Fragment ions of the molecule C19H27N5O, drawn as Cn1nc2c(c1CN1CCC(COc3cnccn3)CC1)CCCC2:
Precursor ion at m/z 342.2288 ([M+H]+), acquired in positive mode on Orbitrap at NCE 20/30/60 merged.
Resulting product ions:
pic 121.0756 intensité 6 C7H9N2+
pic 149.1071 intensité 100 C9H13N2+
pic 246.1966 intensité 17 C15H24N3+
pic 342.2287 intensité 38 C19H28N5O+
